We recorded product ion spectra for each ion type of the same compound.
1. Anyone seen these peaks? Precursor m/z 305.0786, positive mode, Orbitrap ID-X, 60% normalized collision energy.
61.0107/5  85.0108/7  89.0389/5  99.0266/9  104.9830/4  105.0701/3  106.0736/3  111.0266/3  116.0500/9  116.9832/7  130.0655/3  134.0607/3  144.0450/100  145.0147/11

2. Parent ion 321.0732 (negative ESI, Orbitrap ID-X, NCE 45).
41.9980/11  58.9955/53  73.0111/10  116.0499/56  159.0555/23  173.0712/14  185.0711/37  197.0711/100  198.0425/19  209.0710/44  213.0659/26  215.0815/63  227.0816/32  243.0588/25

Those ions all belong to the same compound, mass 322.0819 from 305.0786 as [M+H-H2O]+; 322.0805 from 321.0732 as [M-H]-.
1. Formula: C15H18N2O2S2
2. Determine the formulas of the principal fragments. from the [M+H-H2O]+ precursor, 145.0147 C6H9S2+; 144.0450 C9H6NO+; 116.9832 C4H5S2+; 116.0500 C8H6N+; 99.0266 C5H7S+
3. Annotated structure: O=C(NCC1(O)CSCCSC1)c1cc2ccccc2[nH]1
